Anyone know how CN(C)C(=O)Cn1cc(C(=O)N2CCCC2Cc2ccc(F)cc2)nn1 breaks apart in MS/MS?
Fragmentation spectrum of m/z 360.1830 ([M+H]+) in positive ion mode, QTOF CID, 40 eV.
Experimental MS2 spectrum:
86.0604(100.0);109.0453(89.7);125.0717(30.4);135.0611(42.0);153.0668(37.6);163.0924(20.8);174.0722(28.2);180.1190(57.3);202.1033(76.0);230.0985(30.7);231.1298(21.3);259.1247(39.0)
CCS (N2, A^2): 261.1
